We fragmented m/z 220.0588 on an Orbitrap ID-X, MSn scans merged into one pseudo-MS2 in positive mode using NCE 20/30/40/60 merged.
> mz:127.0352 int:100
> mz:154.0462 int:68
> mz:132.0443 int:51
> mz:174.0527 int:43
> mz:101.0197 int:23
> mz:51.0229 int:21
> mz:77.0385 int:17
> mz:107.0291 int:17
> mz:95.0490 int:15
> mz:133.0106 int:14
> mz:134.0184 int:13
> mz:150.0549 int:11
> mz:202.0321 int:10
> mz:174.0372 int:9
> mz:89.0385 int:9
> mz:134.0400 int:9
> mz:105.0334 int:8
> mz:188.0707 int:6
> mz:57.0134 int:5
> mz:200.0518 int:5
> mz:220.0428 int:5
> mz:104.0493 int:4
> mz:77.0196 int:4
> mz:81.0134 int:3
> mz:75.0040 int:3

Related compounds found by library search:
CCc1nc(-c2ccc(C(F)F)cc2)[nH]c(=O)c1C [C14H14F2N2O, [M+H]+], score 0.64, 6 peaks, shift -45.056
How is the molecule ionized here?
[M+H]+
Which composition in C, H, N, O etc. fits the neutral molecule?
C9H8F3NO2
Which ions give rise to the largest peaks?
89.0385 C7H5+, 77.0385 C6H5+
Which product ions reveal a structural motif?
77.0385 = phenyl
Q: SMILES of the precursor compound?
O=C(O)CNc1ccccc1C(F)(F)F
